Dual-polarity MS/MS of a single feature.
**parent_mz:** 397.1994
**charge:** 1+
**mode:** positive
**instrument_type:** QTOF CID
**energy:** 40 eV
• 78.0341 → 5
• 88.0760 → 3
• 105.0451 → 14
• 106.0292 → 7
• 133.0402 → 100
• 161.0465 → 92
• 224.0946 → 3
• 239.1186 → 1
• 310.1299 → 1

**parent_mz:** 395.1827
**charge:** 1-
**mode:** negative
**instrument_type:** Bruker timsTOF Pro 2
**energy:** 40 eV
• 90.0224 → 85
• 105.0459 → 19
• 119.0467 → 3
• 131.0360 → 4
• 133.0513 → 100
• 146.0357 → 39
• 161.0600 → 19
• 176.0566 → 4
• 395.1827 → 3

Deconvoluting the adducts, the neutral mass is 396.1921 from 397.1994 as [M+H]+; 396.1900 from 395.1827 as [M-H]-.
Question: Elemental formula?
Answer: C20H24N6O3
Question: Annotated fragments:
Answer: from the [M-H]- precursor, 176.0566 C7H6N5O-, 161.0600 C10H9O2-, 146.0357 C7H4N3O-, 133.0513 C6H5N4-, 131.0360 C6H3N4-
Question: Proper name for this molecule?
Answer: N-[2-(4-methoxyphenyl)-2-(morpholin-4-yl)ethyl]-3-methyl-3H-[1,2,3]triazolo[4,5-b]pyridine-6-carboxamide
Question: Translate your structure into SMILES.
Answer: COc1ccc(C(CNC(=O)c2cnc3c(c2)nnn3C)N2CCOCC2)cc1
